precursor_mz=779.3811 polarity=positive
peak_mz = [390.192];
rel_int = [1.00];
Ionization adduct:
[2M+H]+
Formula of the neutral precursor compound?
C22H23N5O2
The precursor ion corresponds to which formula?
C44H47N10O4+
Which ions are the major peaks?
390.192 C22H24N5O2+
Instrument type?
Bruker timsTOF Pro 2
Energy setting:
20 eV
Collision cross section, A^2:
231.1
